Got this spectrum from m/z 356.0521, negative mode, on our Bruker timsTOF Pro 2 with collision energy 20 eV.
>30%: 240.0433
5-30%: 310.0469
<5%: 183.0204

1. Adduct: [M+HCOO]-
2. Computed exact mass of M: 311.0536
3. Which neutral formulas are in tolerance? C12H13ClF3NO3 (+0.9 ppm), C11H13F3NO4P (+1.5 ppm), C12H10FN3O6 (-4.7 ppm); 65 CHNOPSFCl formulas within 10 ppm
4. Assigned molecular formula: C12H13ClF3NO3
5. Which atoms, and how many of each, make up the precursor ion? C13H14ClF3NO5-
6. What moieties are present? amide, alcohol, methoxy, benzene ring, trifluoromethyl, aryl chloride
7. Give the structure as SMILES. COc1cc(C(=O)N(C)CC(O)C(F)(F)F)ccc1Cl
